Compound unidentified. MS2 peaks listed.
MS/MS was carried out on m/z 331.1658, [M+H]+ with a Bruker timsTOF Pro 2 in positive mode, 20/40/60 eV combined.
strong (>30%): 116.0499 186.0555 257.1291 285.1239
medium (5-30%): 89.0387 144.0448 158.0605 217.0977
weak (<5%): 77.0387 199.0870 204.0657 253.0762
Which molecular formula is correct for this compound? C18H22N2O4
Structure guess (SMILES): CCOC(=O)C(C)(C)N(C)C(=O)c1nc(-c2ccccc2)oc1C
